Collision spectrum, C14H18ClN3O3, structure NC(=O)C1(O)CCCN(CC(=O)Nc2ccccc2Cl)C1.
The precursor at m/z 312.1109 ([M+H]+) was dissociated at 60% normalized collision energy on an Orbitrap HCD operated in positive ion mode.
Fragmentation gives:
42.0337/0.04 [C2H4N+]; 56.0493/0.03 [C3H6N+]; 67.0540/0.03 [C5H7+]; 68.0493/0.03 [C4H6N+]; 69.0332/0.02 [C4H5O+]; 82.0649/0.39 [C5H8N+]; 84.0805/0.06 [C5H10N+]; 94.0649/0.03 [C6H8N+];
96.0806/0.22 [C6H10N+]; 99.0676/0.02 [C5H9NO+]; 100.0755/0.08 [C5H10NO+]; 110.0599/0.14 [C6H8NO+]; 112.0755/1.00 [C6H10NO+]; 128.0705/0.15 [C6H10NO2+]; 139.0866/0.73 [C7H11N2O+]; 140.0261/0.02 [C7H7ClN+];
157.0972/0.14 [C7H13N2O2+]
